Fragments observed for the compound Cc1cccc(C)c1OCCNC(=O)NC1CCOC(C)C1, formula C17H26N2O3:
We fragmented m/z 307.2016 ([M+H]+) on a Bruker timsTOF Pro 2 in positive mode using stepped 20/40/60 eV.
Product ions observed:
strong (>30%): 166.1232 [C10H16NO+] 185.1293 [C9H17N2O2+]
medium (5-30%): 81.0708 [C6H9+] 87.0561 [C3H7N2O+] 99.0813 [C6H11O+] 116.1077 [C6H14NO+] 307.2022 [C17H27N2O3+]
weak (<5%): 79.0548 [C6H7+] 105.0708 [C8H9+] 113.0719 [C5H9N2O+] 209.1295 [C11H17N2O2+]
CCS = 177.3
